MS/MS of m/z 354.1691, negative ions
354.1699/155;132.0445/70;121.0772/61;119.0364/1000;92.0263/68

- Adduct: [M-H]-
- Formula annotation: C17H21N7O2
- Formula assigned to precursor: C17H20N7O2-
- The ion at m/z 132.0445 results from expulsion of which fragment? C9H14N6O
- Connectivity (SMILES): COCCN1C(=O)CC(CNc2cnc(C#N)cn2)C1c1cnn(C)c1
- MS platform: Bruker timsTOF Pro 2
- Collision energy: 40 eV
- Collision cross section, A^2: 186.0
